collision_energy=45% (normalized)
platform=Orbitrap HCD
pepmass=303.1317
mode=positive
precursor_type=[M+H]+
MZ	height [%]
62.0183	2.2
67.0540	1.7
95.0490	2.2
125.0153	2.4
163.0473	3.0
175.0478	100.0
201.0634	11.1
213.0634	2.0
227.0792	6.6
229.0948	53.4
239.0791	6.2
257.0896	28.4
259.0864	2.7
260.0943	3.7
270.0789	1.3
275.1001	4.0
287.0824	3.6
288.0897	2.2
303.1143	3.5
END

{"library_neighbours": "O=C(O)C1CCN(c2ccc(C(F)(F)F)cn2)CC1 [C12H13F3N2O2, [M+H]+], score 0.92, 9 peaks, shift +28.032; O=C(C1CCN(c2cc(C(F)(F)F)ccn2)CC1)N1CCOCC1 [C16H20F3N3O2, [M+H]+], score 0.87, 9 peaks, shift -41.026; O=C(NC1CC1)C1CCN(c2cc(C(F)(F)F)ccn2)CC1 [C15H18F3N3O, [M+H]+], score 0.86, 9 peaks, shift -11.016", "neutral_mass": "302.1242", "formula": "C14H17F3N2O2", "fragments": "275.1001 C12H14F3N2O2+; 257.0896 C12H12F3N2O+; 239.0791 C12H10F3N2+; 229.0948 C11H12F3N2+; 227.0792 C11H10F3N2+; 201.0634 C9H8F3N2+; 175.0478 C7H6F3N2+; 163.0473 C6H6F3N2+", "neutral_losses": "C2H4 (ethylene) to 275.1001; C2H6O (ethanol) to 257.0896", "smiles": "CCOC(=O)C1CCN(c2ccc(C(F)(F)F)cn2)CC1"}
